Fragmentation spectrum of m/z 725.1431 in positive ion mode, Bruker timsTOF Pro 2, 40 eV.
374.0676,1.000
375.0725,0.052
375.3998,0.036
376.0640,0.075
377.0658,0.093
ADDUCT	[2M+Na]+
NEUTRAL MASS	351.0775
FORMULA	C19H14ClN3O2
